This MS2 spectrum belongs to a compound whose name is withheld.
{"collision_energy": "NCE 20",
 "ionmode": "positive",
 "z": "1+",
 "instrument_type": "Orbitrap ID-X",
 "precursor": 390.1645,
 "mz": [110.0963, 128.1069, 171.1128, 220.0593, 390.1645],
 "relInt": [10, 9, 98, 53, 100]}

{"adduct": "[M+H]+", "fragments": "220.0593 C12H11FNS+, 171.1128 C8H15N2O2+, 110.0963 C7H12N+", "formula": "C20H24FN3O2S", "rdbe": "10", "smiles": "CC(C)(NC(=O)OC1CN2CCC1CC2)c1csc(-c2ccc(F)cc2)n1", "name": "Ibiglustat"}
